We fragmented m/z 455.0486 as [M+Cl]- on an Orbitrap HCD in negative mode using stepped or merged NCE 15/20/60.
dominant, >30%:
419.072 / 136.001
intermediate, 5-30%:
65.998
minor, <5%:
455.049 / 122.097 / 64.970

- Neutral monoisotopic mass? 420.0789
- Parent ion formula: C17H19ClF3N2O3S2-
- Peak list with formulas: 419.072 C17H18F3N2O3S2-; 65.998 C3NO-
- Assign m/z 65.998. C3NO-
- So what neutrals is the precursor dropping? ClH (hydrogen chloride) to 419.072
- Identify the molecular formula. C17H19F3N2O3S2
- Equivalents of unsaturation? 8
- What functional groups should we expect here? sulfonamide; thiophene; trifluoromethyl
- Structural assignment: Cc1sc(-c2cc(C(F)(F)F)on2)cc1S(=O)(=O)NCCC1=CCCCC1
- Give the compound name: N-[2-(CYCLOHEX-1-EN-1-YL)ETHYL]-2-METHYL-5-[5-(TRIFLUOROMETHYL)-1,2-OXAZOL-3-YL]THIOPHENE-3-SULFONAMIDE
